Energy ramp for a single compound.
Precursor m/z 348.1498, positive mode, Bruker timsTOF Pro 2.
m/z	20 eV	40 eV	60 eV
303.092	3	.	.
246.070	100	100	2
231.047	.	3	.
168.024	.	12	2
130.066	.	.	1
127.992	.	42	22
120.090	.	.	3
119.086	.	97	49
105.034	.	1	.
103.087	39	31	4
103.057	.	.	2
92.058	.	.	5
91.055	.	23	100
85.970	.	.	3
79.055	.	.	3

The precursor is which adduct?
[M+H]+
Deduce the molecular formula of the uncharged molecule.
C16H21N5O2S
Report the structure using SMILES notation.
c1(C(C)(C)c2ccccc2)nnc(NC(=O)NCC(=O)NCC)s1
